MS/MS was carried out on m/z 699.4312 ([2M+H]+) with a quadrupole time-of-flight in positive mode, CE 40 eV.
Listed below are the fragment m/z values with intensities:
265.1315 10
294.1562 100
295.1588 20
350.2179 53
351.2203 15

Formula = C17H27N5O3
Smiles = C1C(=O)N(C(C)(C)C)CC1C(=O)N1CC(OC)CC1c1nc(C)n[nH]1
